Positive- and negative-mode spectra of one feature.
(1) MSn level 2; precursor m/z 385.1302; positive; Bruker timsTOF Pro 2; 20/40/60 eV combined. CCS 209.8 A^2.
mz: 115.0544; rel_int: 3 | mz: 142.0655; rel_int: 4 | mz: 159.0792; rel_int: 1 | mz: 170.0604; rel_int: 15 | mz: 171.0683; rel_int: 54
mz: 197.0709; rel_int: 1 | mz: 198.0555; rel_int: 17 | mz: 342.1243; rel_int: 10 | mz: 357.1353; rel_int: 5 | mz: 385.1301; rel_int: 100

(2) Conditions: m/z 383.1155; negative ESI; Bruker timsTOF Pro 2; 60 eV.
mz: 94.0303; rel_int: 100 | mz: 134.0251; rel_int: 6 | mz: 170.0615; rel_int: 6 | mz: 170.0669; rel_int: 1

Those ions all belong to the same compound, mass 384.1229 from 385.1302 as [M+H]+, 384.1228 from 383.1155 as [M-H]-.
Formula: C22H16N4O3
Fragments: from the [M-H]- precursor, 170.0615 C11H8NO-, 134.0251 C7H4NO2-, 94.0303 C5H4NO-
Smiles: O=C(Nc1ccc(Oc2ncccn2)cc1)c1ccc(Oc2ccncc2)cc1
Name: 4-(pyridin-4-yloxy)-N-[4-(pyrimidin-2-yloxy)phenyl]benzamide
